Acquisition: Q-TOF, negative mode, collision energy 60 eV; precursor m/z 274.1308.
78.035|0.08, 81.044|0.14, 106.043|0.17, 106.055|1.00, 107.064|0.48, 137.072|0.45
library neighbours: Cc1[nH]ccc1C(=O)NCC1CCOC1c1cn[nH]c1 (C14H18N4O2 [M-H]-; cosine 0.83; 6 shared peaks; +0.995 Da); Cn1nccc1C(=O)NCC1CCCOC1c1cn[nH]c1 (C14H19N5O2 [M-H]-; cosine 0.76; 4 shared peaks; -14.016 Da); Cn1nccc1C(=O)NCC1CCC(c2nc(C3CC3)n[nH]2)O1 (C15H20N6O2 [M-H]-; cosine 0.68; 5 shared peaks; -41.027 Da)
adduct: [M-H]-
neutral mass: 275.1382
formula: C13H17N5O2
fragments: 137.072 C7H9N2O-, 106.055 C6H6N2-, 81.044 C4H5N2-, 78.035 C5H4N-
groups: amide; pyrazole
smiles: Cc1[nH]ncc1C(=O)NCC1CCOC1c1cn[nH]c1
